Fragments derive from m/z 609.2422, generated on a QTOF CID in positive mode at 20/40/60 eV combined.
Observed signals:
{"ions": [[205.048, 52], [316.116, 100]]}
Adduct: [2M+Na]+
Deduce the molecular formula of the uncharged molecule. C15H19NO5
Elucidated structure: COc1ccc(OC)c(C(=O)N(C2CC2)C(C)C(=O)O)c1
